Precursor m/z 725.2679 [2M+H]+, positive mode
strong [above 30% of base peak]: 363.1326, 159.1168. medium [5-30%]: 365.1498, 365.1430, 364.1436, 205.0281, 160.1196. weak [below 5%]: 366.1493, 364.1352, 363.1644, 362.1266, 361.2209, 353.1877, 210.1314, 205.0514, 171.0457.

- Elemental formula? C18H22N2O4S
- Ion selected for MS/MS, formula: C36H45N4O8S2+
- Which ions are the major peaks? 159.1168 C12H15+
- Detected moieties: amide; sulfonamide; benzene ring; furan
- Putative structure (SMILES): CNS(=O)(=O)c1cc(C(=O)NC2(c3cccc(C)c3)CCCC2)co1
- MS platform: Bruker timsTOF Pro 2
- Which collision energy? 40 eV
- CCS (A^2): 255.8
